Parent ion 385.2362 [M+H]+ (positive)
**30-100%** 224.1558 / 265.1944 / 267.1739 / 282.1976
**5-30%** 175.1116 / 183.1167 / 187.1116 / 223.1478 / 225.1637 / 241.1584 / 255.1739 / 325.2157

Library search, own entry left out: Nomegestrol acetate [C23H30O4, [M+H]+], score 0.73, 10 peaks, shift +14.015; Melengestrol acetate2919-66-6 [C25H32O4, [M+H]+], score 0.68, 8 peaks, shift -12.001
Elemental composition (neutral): C24H32O4
Degree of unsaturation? 9
Class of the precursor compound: Steroids and steroid derivatives / Pregnane steroids
Proposed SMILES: CC(=O)OC1(C(C)=O)CCC2C3C=C(C)C4=CC(=O)CCC4(C)C3CCC21C
Name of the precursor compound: Megestrol acetate
Instrument: Orbitrap ID-X
Energy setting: 30% (normalized)
